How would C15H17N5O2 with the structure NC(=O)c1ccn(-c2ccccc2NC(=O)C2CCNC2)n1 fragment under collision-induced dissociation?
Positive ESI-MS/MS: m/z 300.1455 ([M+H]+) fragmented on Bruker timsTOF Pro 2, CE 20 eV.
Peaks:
|m/z (Th)|Rel. Int. [%]|Ion|
|---|---|---|
|70.0648|7.8|C4H8N+|
|98.0604|73.4|C5H8NO+|
|186.0667|17.0|C10H8N3O+|
|203.0931|95.0|C10H11N4O+|
|215.0920|7.3|C11H11N4O+|
|300.1459|100.0|C15H18N5O2+|
CCS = 164.3
